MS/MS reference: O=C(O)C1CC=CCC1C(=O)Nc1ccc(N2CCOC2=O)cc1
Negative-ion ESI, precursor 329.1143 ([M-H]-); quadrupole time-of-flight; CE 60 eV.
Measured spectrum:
peaks = [
    (131.0612,1.00,"C8H7N2-"),
    (105.0470,0.84,"C6H5N2-"),
    (107.0502,0.07,"C7H7O-"),
    (134.0502,0.05,"C7H6N2O-"),
    (159.0543,0.03,"C9H7N2O-"),
    (133.0321,0.03),
    (151.0396,0.03,"C8H7O3-"),
    (106.0403,0.03),
    (177.0662,0.03,"C9H9N2O2-"),
    (213.0875,0.03),
    (106.0423,0.03,"C7H6O-"),
    (91.0547,0.02,"C7H7-"),
    (134.0480,0.02),
    (79.0546,0.02,"C6H7-"),
    (149.0358,0.02,"C7H5N2O2-")
]
CCS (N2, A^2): 184.9
